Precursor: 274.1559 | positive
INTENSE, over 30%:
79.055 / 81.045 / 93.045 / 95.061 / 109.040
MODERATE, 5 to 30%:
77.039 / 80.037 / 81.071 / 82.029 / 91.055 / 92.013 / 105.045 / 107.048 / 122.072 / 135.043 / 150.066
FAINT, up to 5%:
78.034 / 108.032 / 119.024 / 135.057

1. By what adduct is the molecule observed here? [M+H]+
2. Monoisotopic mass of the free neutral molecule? 273.1477
3. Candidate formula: C15H19N3O2
4. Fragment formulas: 150.066 C7H8N3O+; 107.048 C7H7O+; 93.045 C5H5N2+; 91.055 C7H7+; 82.029 C4H4NO+; 81.071 C6H9+; 79.055 C6H7+; 77.039 C6H5+
5. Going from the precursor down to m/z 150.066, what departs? C8H12O
6. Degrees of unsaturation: 8
7. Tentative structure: N(C(=O)CCC1CCCC1)c1cnc2onc(C)c2c1
8. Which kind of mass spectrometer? Bruker timsTOF Pro 2
9. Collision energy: 60 eV
10. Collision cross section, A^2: 174.7
